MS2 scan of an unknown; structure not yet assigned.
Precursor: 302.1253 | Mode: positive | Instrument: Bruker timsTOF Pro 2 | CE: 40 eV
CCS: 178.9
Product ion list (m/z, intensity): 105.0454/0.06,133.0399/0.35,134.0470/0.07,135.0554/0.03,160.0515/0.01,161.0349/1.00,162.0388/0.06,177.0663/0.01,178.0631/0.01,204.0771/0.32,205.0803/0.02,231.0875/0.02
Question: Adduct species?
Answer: [M+H]+
Question: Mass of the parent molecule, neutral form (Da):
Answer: 301.1175
Question: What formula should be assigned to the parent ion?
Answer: C14H16N5O3+
Question: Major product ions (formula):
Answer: 204.0771 C10H10N3O2+; 161.0349 C8H5N2O2+; 133.0399 C7H5N2O+
Question: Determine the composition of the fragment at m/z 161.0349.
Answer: C8H5N2O2+
Question: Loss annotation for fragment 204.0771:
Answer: C4H6N2O
Question: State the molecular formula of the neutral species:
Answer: C14H15N5O3
Question: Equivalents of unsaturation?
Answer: 10
Question: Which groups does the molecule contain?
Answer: amide; benzene ring; imidazole
Question: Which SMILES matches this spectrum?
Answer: CCOc1nc2cc(C(=O)NC(C)c3ncon3)ccc2[nH]1
Question: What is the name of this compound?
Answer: 2-ethoxy-N-[1-(1,2,4-oxadiazol-3-yl)ethyl]-1H-1,3-benzodiazole-5-carboxamide
